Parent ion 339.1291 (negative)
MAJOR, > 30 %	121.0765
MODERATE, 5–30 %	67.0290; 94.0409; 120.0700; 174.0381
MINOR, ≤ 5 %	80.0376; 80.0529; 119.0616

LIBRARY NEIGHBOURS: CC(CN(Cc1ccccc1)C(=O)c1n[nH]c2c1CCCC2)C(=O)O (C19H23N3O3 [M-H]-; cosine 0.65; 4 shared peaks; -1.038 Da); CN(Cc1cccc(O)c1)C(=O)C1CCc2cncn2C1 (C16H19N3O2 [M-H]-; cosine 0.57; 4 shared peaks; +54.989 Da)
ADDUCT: [M-H]-
FORMULA: C18H20N4OS
PRECURSOR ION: C18H19N4OS-
FRAGMENTS: 174.0381 C10H8NS-; 121.0765 C7H9N2-; 120.0700 C7H8N2-; 119.0616 C7H7N2-; 94.0409 C4H4N3-; 67.0290 C3H3N2-
SMILES: Cc1nc(-c2ccc(C(=O)NC(c3ncc[nH]3)C(C)C)cc2)cs1
INSTRUMENT: Bruker timsTOF Pro 2
COLLISION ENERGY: 60 eV
CCS: 193.4
